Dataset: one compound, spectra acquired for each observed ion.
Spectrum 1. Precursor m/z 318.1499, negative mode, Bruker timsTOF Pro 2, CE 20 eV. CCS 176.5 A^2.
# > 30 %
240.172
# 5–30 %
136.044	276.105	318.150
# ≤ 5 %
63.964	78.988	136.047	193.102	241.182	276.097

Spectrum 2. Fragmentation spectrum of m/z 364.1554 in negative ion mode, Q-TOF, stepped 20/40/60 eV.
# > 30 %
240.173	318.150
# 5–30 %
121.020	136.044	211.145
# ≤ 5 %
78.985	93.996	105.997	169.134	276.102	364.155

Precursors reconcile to 319.1572 from 318.1499 as [M-H]-, 319.1572 from 364.1554 as [M+HCOO]-.
Formula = C13H25N3O4S
Fragments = from the [M-H]- precursor, 276.105 C10H18N3O4S-; 240.172 C12H22N3O2-; 136.044 C4H10NO2S-
Smiles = CC(C)N(CCCNC(=O)C1CCC(=O)NC1)S(C)(=O)=O
Name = 6-oxo-N-{3-[N-(propan-2-yl)methanesulfonamido]propyl}piperidine-3-carboxamide
